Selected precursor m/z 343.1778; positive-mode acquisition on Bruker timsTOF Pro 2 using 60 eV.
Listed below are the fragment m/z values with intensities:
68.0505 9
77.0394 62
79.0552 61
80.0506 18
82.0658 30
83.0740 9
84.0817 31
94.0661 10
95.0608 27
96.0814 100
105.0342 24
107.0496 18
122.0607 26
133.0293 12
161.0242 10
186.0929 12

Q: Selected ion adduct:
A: [M+H]+
Q: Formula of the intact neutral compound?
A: C18H22N4O3
Q: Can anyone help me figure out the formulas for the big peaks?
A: 96.0814 C6H10N+, 84.0817 C5H10N+, 82.0658 C5H8N+, 79.0552 C6H7+, 77.0394 C6H5+
Q: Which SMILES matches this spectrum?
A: Cc1cnn(C2CCCN(C(=O)COc3cccc(C(N)=O)c3)C2)c1
